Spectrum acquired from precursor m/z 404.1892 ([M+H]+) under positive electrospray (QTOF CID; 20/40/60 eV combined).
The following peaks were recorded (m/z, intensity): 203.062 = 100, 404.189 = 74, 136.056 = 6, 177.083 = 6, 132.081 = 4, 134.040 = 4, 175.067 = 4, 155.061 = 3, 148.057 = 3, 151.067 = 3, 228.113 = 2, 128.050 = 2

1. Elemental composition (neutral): C23H22FN5O
2. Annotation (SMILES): Cc1ccc(-n2nc(C)c(NC(=O)c3cnn(-c4ccccc4F)c3C)c2C)cc1
